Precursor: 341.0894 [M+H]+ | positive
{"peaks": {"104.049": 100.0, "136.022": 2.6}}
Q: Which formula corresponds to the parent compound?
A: C17H16N4S2
Q: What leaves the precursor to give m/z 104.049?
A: C10H11N3S2
Q: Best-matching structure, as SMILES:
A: CN(C)N=C1SC(=Nc2ccccc2)C(=Nc2ccccc2)S1
Q: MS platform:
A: Orbitrap ID-X
Q: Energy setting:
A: 30% (normalized)
